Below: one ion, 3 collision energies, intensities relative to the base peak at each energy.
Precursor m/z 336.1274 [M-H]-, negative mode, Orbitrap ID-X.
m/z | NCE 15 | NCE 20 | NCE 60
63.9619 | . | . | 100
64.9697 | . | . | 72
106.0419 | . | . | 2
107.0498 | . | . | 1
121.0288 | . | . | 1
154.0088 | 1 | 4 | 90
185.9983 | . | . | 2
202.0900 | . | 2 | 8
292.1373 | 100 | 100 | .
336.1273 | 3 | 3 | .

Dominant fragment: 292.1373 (C16H22NO2S-) at low energy, 63.9619 (O2S-) at high energy.
fragments	292.1373 C16H22NO2S-, 154.0088 C7H6O2S-, 64.9697 HO2S-, 63.9619 O2S-
formula	C17H23NO4S
smiles	O=C(O)Cc1cccc(S(=O)(=O)N2CCC(C3CCCC3)C2)c1
